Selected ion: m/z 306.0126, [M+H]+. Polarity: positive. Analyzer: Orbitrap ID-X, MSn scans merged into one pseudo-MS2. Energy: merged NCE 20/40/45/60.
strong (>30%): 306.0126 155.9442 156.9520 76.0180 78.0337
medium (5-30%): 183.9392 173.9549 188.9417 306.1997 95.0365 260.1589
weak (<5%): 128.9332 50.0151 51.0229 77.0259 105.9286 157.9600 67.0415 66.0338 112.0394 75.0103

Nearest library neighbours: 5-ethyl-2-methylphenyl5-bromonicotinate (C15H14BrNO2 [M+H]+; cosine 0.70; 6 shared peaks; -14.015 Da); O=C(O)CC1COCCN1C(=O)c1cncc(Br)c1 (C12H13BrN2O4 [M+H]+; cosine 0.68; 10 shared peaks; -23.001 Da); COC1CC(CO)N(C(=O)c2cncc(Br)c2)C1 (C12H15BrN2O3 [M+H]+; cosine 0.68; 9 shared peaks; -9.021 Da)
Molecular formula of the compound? C14H12BrNO2
2D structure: Cc1cccc(OC(=O)c2cncc(Br)c2)c1C
Molecule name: 2,3-dimethylphenyl5-bromonicotinate
